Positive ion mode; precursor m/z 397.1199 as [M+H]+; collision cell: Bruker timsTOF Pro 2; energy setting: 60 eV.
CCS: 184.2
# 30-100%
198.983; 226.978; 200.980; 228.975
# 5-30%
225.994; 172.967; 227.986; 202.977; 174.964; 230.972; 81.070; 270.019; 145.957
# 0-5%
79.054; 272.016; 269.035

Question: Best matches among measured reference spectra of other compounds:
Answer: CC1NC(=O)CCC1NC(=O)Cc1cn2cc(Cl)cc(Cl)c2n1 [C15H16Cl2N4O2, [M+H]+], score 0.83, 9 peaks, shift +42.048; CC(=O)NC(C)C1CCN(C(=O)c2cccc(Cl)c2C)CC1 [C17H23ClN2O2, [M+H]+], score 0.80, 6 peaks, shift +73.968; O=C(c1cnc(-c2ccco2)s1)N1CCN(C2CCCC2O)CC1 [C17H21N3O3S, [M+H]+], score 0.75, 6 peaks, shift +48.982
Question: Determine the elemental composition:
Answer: C18H22Cl2N4O2
Question: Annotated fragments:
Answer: 270.019 C11H10Cl2N3O+, 226.978 C9H5Cl2N2O+, 225.994 C9H6Cl2N3+, 198.983 C8H5Cl2N2+, 81.070 C6H9+
Question: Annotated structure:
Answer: O=C(Cc1cn2cc(Cl)cc(Cl)c2n1)N1CCNCCC12CCOCC2
